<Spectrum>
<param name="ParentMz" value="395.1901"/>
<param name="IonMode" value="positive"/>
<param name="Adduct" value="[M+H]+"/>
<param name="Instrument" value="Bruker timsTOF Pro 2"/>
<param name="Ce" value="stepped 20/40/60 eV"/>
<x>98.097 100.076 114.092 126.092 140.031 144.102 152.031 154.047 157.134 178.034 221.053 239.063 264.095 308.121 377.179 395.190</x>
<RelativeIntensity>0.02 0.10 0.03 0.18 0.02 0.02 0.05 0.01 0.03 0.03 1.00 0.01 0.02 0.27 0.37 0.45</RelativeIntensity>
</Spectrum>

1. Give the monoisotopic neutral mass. 394.1816
2. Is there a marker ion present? 100.076 = methylene-morpholinium
3. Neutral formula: C19H24F2N4O3
4. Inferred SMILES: c1cc(F)c(-n2nc(C(=O)N(C)CC(O)CN3CCOCC3)cc2C)c(F)c1
